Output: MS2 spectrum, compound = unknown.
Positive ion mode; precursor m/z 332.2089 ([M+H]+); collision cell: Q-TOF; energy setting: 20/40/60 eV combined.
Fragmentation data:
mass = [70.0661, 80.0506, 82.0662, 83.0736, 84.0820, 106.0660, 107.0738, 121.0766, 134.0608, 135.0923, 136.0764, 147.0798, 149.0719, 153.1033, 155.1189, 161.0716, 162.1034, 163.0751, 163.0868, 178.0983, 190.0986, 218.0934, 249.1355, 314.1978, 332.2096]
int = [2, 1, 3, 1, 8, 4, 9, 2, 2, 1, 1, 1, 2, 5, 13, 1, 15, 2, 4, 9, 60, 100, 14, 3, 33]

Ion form [M+H]+; neutral M computed as 332.2089 - 1.0073 = 331.2016.
formula_candidates=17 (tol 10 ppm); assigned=C17H25N5O2; error=+2.4 ppm; rdbe=8
Fragment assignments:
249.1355 C12H17N4O2+, loss of C5H9N
218.0934 C11H12N3O2+, loss of C6H14N2
190.0986 C10H12N3O+, loss of C7H14N2O
178.0983 C9H12N3O+, loss of C8H14N2O
162.1034 C9H12N3+, loss of C8H14N2O2
155.1189 C8H15N2O+, loss of C9H11N3O
153.1033 C8H13N2O+, loss of C9H13N3O
107.0738 C7H9N+, loss of C10H17N4O2
84.0820 C5H10N+, loss of C12H16N4O2; tetrahydropyridinium (piperidine type)
Here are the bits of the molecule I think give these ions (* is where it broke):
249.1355 *N(C)C(=O)COc1nn(C)c2nc(C)cc(C)c12
218.0934 *C(=O)COc1nn(C)c2nc(C)cc(C)c12
190.0986 *COc1nn(C)c2nc(C)cc(C)c12
178.0983 *Oc1nn(C)c2nc(C)cc(C)c12
The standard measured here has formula C17H25N5O2 and structure CN(C(=O)COc1nn(C)c2nc(C)cc(C)c12)C1CCNCC1.
